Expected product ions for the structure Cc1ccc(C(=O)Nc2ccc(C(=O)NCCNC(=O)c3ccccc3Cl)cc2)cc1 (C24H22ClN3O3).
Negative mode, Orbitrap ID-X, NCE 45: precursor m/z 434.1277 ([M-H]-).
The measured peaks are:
41.9980: 47; 210.0921: 20; 235.0872: 4; 249.1030: 8; 279.1137: 100; 322.1203: 11
